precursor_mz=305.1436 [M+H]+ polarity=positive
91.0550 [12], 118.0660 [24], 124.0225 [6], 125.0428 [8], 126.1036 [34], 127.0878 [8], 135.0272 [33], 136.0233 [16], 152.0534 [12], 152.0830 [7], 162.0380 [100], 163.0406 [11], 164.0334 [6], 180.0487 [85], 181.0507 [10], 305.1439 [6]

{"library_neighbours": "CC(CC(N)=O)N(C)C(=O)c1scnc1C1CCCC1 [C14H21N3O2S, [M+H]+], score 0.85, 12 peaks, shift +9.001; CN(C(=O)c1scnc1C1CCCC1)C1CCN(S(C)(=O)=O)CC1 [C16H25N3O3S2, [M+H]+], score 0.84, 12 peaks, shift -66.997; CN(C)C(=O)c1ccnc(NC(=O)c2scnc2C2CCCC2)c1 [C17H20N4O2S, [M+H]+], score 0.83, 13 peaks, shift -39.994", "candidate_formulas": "C11H23ClF2N2O3 (-0.7 ppm), C15H20N4OS (+1.8 ppm), C14H25ClN2OS (-4.2 ppm), C8H17FN10S (+6.9 ppm); 31 CHNOPSFCl formulas within 10 ppm", "formula": "C15H20N4OS", "rdbe": "8", "groups": "amide; pyrazole; thiazole", "smiles": "Cc1nn(C)c(NC(=O)c2scnc2C2CCCC2)c1C", "instrument": "Bruker timsTOF Pro 2", "collision_energy": "40 eV", "ccs": "177.8"}
